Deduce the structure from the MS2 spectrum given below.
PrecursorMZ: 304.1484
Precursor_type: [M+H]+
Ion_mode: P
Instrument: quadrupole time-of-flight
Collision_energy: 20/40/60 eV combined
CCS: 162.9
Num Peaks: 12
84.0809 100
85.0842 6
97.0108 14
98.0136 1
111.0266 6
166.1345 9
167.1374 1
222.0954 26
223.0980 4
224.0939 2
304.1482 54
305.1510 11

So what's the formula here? C16H21N3OS. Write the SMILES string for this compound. Cc1cnn(C2CCCN(C(=O)CCc3ccsc3)C2)c1.
